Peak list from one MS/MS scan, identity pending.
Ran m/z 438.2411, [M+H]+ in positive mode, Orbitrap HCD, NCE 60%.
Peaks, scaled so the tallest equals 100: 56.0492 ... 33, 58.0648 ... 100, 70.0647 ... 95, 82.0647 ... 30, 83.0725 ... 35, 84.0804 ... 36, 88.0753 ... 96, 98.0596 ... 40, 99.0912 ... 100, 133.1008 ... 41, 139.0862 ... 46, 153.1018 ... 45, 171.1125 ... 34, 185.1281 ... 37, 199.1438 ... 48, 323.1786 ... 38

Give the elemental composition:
C22H35N3O4S
Detected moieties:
lactam, methoxy, tertiary amine, sulfonamide, benzene ring
Proposed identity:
1-(2-METHOXYETHYL)-3-[4-(2,3,5,6-TETRAMETHYLBENZENESULFONYL)-1,4-DIAZEPAN-1-YL]PYRROLIDIN-2-ONE
Propose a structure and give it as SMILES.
COCCN1CCC(N2CCCN(S(=O)(=O)c3c(C)c(C)cc(C)c3C)CC2)C1=O
